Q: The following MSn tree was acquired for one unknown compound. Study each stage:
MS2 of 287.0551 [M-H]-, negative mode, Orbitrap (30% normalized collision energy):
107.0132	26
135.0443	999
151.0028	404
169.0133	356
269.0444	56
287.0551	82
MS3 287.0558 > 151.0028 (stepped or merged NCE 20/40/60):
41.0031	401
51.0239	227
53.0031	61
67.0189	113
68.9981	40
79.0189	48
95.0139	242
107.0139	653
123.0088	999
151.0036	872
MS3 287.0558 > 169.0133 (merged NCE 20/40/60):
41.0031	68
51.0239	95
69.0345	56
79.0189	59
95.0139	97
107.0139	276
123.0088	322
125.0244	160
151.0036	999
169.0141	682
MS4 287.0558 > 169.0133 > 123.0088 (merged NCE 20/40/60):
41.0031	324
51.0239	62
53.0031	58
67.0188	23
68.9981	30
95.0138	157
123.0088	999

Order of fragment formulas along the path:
C15H11O6- -(C8H8O2)-> C7H3O4-
{"formula": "C15H12O6", "class": "Phenylpropanoids and polyketides > Flavonoids", "np_class": "Shikimates and Phenylpropanoids / Flavonoids / Flavanones", "smiles": "c1(O)ccc2c(c1O)OC(c1ccc(O)c(O)c1)CC2=O", "name": "Isookanin"}
